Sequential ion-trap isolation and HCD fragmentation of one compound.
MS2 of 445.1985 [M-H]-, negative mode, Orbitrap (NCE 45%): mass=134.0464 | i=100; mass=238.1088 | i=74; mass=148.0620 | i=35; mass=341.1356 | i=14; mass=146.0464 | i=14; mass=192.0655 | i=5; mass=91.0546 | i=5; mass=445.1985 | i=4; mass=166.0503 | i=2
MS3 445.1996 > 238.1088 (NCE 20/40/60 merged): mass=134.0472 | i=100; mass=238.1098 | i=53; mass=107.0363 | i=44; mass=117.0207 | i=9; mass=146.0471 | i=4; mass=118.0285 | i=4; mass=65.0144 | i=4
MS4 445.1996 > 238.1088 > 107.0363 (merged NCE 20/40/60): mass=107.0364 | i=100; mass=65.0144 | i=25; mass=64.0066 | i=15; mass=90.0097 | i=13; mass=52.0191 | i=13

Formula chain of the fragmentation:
C24H25N6O3- -(C11H13NO3)-> C13H12N5-
FORMULA	C24H26N6O3
SMILES	COc1cc(OC)cc(C(=O)NCCn2ncc3c(NCCc4ccccc4)ncnc32)c1
